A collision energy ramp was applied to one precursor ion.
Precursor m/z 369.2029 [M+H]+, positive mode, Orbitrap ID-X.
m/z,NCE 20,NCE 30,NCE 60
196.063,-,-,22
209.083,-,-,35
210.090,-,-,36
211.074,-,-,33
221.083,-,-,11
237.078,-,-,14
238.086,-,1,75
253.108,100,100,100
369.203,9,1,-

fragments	253.108 C14H13N4O+; 237.078 C13H9N4O+; 221.083 C13H9N4+; 209.083 C12H9N4+
formula	C19H24N6O2
class	Organoheterocyclic compounds > Pyrrolotriazines > Pyrrolo2,1-f1,2,4triazines
smiles	COc1cccc(Nc2ncnn3ccc(CN4CCC(N)C(O)C4)c23)c1
